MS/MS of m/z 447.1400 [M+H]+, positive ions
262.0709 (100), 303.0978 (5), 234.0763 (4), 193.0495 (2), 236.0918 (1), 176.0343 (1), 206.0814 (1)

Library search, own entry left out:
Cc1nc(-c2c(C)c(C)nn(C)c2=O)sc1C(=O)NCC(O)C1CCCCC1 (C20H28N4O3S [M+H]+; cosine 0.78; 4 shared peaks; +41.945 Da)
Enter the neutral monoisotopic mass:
446.1325
Formulas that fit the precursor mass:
C21H22N2O9 (+0.4 ppm), C12H21F3N8O5S (+4.4 ppm), C25H19F5O2 (+4.9 ppm); 147 CHNOPSFCl formulas within 5 ppm
Which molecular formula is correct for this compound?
C21H22N2O9
Which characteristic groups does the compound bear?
amide; alcohol; methoxy; benzene ring
Library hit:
trichodermamide C
Suggested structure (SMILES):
COc1ccc2cc(N(C)C(=O)C3=NOC4C(O)C=CC(O)C4(O)C3)c(=O)oc2c1OC
Which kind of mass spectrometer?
Orbitrap ID-X
CE:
NCE 20%
